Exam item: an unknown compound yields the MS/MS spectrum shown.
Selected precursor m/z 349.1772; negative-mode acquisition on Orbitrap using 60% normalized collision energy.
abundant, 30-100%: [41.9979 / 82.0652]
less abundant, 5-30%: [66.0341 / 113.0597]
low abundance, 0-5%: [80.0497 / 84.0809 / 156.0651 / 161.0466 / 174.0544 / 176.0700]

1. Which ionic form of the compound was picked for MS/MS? [M-H]-
2. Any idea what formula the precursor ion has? C18H25N2O5-
3. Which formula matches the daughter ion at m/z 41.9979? CNO-
4. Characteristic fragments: 41.9979 = cyanate
5. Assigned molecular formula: C18H26N2O5
6. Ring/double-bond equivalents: 7
7. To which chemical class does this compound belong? Carboxylic acids and derivatives
8. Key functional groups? carboxylic acid, methoxy, urea, benzene ring
9. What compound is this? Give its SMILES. COc1cc2c(cc1OC)CN(C(=O)NC(CC(C)C)C(=O)O)CC2
